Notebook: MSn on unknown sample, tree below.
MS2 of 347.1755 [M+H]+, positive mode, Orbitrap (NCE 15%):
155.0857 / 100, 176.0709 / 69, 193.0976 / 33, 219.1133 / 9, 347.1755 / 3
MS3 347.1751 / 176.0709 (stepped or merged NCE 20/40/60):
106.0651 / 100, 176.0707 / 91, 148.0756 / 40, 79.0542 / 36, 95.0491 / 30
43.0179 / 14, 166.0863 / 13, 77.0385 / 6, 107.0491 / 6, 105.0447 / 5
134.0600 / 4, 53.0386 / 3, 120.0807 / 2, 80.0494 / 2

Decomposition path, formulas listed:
C22H23N2O2+, minus C12H13N gives C10H10NO2+
- What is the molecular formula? C22H22N2O2
- Top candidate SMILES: CC(=O)Nc1ccc(C)c(C(=O)NC(C)c2cccc3ccccc23)c1
- Title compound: PLpro inhibitor
